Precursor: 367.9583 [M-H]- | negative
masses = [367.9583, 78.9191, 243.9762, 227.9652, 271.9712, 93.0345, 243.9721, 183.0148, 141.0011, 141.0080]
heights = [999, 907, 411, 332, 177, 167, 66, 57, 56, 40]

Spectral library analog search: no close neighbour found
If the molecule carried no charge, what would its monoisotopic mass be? 368.9670
Formula: C14H12BrNO4S
Which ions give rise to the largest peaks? 227.9652 C8H7BrNO2-; 183.0148 C11H5NS-; 141.0011 C6H5O2S-; 78.9191 Br-
For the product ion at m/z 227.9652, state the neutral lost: C6H4O2S
Do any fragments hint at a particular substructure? 78.9191 = bromide
Moieties: ester; methoxy; aniline nitrogen; sulfonamide; benzene ring; aryl bromide
Write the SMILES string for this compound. c1ccccc1S(=O)(=O)Nc1ccc(Br)cc1C(=O)OC
MS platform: Bruker timsTOF Pro 2
Energy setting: 40 eV
Collision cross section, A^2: 170.9
